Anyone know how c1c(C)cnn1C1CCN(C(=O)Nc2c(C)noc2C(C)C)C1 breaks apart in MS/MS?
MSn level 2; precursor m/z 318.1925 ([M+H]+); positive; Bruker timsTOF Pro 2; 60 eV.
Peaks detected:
+++, above 30% of base peak: m/z 80.0502 [C5H6N+],83.0611 [C4H7N2+],93.0577 [C6H7N+],95.0609 [C5H7N2+],120.0686 [C7H8N2+],135.0921 [C8H11N2+]
++, 5-30%: m/z 68.0502 [C4H6N+],70.0658 [C4H8N+],78.0346 [C5H4N+],91.0551,94.0654 [C6H8N+],107.0608 [C6H7N2+],108.0814 [C7H10N+],119.0611 [C7H7N2+],121.0761 [C7H9N2+],150.0674 [C7H8N3O+]
